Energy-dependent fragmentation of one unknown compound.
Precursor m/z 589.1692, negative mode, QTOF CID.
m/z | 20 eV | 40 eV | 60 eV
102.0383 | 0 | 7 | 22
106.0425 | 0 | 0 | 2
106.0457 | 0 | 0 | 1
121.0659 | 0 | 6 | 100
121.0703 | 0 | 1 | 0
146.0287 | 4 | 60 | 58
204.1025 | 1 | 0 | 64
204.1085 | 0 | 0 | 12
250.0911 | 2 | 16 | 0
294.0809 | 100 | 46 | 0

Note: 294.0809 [C14H16NO4S-] is the top peak at low CE, replaced by 121.0659 [C8H9O-] once the energy is high.
1. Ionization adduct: [2M-H]-
2. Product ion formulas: 294.0809 C14H16NO4S-, 250.0911 C13H16NO2S-, 204.1025 C12H14NO2-, 146.0287 C5H8NO2S-, 121.0659 C8H9O-, 102.0383 C4H8NS-
3. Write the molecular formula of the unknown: C14H17NO4S
4. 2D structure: COc1cccc(CC(=O)NC2(C(=O)O)CCSC2)c1
